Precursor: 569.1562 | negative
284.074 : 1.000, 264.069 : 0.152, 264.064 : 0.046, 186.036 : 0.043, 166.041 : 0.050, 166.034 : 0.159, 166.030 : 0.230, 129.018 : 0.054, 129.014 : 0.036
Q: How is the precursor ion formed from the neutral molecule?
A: [2M-H]-
Q: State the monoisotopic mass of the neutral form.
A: 285.0813
Q: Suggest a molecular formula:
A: C13H13F2NO4
Q: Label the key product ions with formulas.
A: 284.074 C13H12F2NO4-
Q: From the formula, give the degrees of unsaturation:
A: 7
Q: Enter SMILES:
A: O=C(COc1ccc(F)cc1F)NC1CC(C(=O)O)C1
Q: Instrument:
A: Bruker timsTOF Pro 2
Q: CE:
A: 20/40/60 eV combined
Q: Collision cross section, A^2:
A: 226.3
